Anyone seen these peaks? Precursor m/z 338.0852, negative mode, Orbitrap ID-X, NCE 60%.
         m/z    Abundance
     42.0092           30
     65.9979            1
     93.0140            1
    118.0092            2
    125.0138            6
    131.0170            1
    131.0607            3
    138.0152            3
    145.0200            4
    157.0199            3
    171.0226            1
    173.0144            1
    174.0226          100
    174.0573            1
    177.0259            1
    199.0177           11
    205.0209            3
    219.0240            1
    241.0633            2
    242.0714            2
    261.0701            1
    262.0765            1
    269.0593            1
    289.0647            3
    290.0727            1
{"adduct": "[M-H]-", "neutral_mass": "339.0932", "formula": "C17H11F2N5O", "rdbe": "14", "smiles": "Cc1ccc(-n2nnnc2-c2cnoc2-c2ccc(F)cc2F)cc1"}
